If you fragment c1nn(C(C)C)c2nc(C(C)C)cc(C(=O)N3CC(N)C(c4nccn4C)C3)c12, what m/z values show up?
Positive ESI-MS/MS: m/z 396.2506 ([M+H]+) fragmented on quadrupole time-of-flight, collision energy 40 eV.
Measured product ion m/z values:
83.061 70
97.076 37
109.076 999
121.076 534
133.076 27
150.103 318
160.088 105
188.082 31
202.134 810
230.129 477
246.135 21
354.204 77
367.225 30
378.241 34
379.228 51
396.252 141
CCS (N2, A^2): 205.9
